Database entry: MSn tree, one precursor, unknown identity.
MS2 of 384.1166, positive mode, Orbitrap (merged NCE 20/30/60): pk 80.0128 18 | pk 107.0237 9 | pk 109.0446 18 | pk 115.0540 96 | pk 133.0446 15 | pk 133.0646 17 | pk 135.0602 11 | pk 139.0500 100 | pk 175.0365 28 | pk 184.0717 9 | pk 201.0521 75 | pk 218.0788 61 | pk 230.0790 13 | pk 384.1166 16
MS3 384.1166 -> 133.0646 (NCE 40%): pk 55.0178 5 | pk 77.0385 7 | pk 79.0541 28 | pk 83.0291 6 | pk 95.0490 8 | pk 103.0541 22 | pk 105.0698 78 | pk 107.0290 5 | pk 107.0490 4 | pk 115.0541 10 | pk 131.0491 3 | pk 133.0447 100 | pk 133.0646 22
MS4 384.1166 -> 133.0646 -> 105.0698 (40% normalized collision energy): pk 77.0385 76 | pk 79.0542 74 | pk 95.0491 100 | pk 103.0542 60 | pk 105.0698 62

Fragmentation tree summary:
C17H17F3N3O4+ -(C8H8F3N3O3)-> C9H9O+ -(CO)-> C8H9+
Adduct: [M+H]+
Formula: C17H16F3N3O4
Smiles: COC(=O)c1cnn(CC(=O)NC2(c3ccc(OC(F)(F)F)cc3)CC2)c1
